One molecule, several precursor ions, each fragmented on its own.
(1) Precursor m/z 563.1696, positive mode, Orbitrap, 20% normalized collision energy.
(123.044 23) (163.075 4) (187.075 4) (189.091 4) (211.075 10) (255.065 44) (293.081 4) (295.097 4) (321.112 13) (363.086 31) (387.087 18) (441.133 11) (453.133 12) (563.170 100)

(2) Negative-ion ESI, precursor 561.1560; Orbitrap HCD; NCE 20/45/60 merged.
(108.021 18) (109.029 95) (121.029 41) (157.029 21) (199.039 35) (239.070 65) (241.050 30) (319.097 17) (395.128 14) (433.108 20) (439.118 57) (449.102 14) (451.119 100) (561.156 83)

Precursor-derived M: 562.1623 from 563.1696 as [M+H]+; 562.1633 from 561.1560 as [M-H]-.
Determine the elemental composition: C34H26O8
What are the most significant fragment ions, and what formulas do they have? from the [M+H]+ precursor, 387.087 C23H15O6+, 363.086 C21H15O6+, 321.112 C20H17O4+, 255.065 C15H11O4+, 123.044 C7H7O2+
Class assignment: Phenylpropanoids and polyketides / 2-arylbenzofuran flavonoids
Biosynthetic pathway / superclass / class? Shikimates and Phenylpropanoids > Isoflavonoids
Putative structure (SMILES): C12(c3ccc(O)cc3O)Oc3cc(O)ccc3C3CC(C)=CC(c4c(O)cc(-c5cc6ccc(O)cc6o5)cc4O1)C32
Name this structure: Albanol A
